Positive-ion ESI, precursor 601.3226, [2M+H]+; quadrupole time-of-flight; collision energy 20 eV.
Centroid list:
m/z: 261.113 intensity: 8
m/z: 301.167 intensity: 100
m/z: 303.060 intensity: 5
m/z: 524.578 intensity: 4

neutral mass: 300.1586
precursor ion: C32H41N8O4+
formula: C16H20N4O2
smiles: CCc1noc(-c2ccc(CCNC(=O)NC3CC3)cc2)n1
